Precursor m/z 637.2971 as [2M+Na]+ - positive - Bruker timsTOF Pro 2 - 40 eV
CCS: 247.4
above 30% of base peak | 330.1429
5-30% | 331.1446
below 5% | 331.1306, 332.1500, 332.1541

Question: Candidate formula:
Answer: C15H21N3O4
Question: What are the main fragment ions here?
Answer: 330.1429 C15H21N3NaO4+
Question: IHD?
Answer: 7
